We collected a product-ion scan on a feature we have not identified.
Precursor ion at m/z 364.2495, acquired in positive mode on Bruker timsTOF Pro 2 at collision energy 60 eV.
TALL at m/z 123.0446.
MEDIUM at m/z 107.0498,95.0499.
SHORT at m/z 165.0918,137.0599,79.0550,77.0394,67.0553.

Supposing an [M+H]+ ion, M works out to 364.2495 - 1.0073 = 363.2422 Da.
Exam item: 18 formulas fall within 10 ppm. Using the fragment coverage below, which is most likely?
C19H30FN5O -3.3 ppm, 16%
C21H33NO4 +3.5 ppm, 99%
C18H35ClFN3O -8.4 ppm, 80%
Given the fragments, C21H33NO4 is the most plausible formula (+3.5 ppm; RDBE 6).
Annotated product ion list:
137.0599 C8H9O2+, loss of C13H25NO2
123.0446 C7H7O2+, loss of C14H27NO2
107.0498 C7H7O+, loss of C14H27NO3; hydroxybenzyl
95.0499 C6H7O+, loss of C15H27NO3
77.0394 C6H5+, loss of C15H29NO4; phenyl
Annotation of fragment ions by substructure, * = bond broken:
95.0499 *CC1(*)CCOCC1
Structure: CCCOc1ccc(CN2CCOC3(CCOCC3)C2)c(OCCC)c1 (C21H33NO4).
